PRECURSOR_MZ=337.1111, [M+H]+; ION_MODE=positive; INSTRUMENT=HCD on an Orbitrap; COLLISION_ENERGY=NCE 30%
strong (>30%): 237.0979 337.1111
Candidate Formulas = C8H22FN4O5PS (+1.7 ppm), C12H15F3N4O4 (-2.1 ppm), C19H22Cl2O (-2.8 ppm), C10H15ClF2N8O (+3.8 ppm); 37 CHNOPSFCl formulas within 5 ppm
Formula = C12H15F3N4O4
Smiles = Cn1c(=O)cc(N2CCC(NC(=O)OCC(F)(F)F)C2)[nH]c1=O
